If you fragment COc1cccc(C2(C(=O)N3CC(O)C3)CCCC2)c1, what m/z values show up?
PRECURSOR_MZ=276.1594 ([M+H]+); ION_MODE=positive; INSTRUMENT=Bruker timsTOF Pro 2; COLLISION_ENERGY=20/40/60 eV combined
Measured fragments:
high: 121.065 [C8H9O+], 175.112 [C12H15O+]
mid: 67.054 [C5H7+], 77.039 [C6H5+], 91.055 [C7H7+], 276.160 [C16H22NO3+]
low: 78.046 [C6H6+], 106.042 [C7H6O+]
CCS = 165.0
